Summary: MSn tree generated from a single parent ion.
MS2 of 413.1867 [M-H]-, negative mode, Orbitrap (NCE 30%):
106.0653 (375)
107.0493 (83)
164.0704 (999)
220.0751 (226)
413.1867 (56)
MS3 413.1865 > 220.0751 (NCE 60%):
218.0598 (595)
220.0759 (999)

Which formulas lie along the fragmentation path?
C26H25N2O3- -(C11H15NO2)-> C15H10NO-
formula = C26H26N2O3
smiles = COc1ccc(C(CNC(=O)COc2cccc(C)c2)c2c[nH]c3ccccc23)cc1
